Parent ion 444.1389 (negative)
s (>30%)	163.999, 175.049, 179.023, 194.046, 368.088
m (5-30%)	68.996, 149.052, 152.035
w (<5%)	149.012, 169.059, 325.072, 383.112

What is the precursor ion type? [M+HCOO]-. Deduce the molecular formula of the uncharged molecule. C18H20F3N3O4. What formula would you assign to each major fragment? 194.046 C9H8NO4-, 175.049 C7H6F3N2-, 169.059 C8H7F2N2-, 149.052 C8H6FN2-, 68.996 CF3-. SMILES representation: C(=O)(Cn1nc(C(F)(F)F)c2c1CCC2)Nc1cc(OC)c(OC)c(OC)c1. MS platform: Orbitrap ID-X. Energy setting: 60% (normalized).
